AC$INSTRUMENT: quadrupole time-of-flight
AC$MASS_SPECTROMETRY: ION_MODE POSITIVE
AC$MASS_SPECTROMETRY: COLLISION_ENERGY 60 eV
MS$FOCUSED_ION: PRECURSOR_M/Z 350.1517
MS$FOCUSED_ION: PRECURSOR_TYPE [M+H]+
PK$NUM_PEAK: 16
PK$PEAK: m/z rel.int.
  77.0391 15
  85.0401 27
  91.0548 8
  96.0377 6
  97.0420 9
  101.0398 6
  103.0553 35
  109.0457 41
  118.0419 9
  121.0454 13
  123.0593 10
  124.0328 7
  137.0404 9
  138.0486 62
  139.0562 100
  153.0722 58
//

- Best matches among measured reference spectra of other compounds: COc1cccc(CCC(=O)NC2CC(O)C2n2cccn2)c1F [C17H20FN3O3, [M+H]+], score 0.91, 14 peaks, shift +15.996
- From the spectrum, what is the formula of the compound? C17H20FN3O4
- Which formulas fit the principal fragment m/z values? 153.0722 C9H10FO+, 139.0562 C8H8FO+, 137.0404 C8H6FO+, 123.0593 C8H8F+, 121.0454 C8H6F+, 109.0457 C7H6F+, 85.0401 C3H5N2O+, 77.0391 C6H5+
- Compound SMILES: COc1cccc(CCC(=O)NC2COCC2Oc2cn[nH]c2)c1F
